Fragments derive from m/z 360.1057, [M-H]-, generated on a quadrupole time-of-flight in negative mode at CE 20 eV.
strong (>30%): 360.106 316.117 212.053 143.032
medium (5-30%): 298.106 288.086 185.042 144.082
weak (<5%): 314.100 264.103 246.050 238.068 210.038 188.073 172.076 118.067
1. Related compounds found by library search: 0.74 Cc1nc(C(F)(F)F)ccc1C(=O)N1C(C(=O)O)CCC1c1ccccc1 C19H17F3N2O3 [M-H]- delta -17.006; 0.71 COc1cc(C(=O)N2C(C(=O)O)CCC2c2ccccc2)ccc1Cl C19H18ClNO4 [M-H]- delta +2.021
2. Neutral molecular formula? C19H17F2NO4
3. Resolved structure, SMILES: O=C(O)C1CCC(c2ccccc2)N1C(=O)c1ccc(OC(F)F)cc1
